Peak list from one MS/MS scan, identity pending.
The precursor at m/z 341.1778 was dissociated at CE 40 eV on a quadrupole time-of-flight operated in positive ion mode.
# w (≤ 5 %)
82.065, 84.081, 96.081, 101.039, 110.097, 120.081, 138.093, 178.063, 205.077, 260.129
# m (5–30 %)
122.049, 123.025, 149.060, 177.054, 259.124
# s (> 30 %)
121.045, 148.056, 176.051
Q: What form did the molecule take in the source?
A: [M+H]+
Q: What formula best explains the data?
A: C19H21FN4O
Q: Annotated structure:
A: c1nn(CC2CCCN2Cc2coc(-c3cccc(F)c3)n2)cc1C
